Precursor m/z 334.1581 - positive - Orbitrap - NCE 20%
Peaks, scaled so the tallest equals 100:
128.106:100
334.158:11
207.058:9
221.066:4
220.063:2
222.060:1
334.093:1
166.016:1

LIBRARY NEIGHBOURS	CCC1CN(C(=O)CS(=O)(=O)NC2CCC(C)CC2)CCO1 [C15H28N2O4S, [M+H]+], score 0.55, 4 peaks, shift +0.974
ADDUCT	[M+H]+
FORMULA	C17H23N3O2S
FRAGMENTS	207.058 C10H11N2OS+, 128.106 C7H14NO+
SMILES	COc1ccc(-c2cnc(SCCNC(=O)C(C)(C)C)[nH]2)cc1
